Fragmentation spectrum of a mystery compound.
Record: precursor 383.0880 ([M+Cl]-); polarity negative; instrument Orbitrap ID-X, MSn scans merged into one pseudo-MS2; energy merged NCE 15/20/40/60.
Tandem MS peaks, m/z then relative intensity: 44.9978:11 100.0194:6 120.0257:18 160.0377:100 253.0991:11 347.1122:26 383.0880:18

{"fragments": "347.1122 C17H14F3N4O-, 160.0377 C7H5F3N-, 120.0257 C7H3FN-, 100.0194 C7H2N-", "formula": "C17H15F3N4O", "rdbe": "11", "smiles": "c1(NC(=O)Nc2cccc(C(F)(F)F)c2)ccc2c(c1)nc(C)n2C", "name": "N-(1,2-dimethyl-1H-benzimidazol-5-yl)-N'-[3-(trifluoromethyl)phenyl]urea"}
